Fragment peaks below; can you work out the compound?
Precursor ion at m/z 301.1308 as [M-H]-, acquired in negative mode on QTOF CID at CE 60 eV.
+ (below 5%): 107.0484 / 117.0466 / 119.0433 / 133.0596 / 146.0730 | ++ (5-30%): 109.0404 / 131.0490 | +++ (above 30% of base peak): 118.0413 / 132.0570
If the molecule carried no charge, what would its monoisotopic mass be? 302.1379
Give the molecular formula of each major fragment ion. 146.0730 C8H8N3-; 132.0570 C7H6N3-; 118.0413 C6H4N3-; 109.0404 C5H5N2O-
Which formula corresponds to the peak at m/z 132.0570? C7H6N3-
State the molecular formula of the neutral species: C15H18N4O3
RDB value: 9
Which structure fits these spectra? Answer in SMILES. O=C(NCc1ccoc1)Nc1cccnc1N1CCOCC1
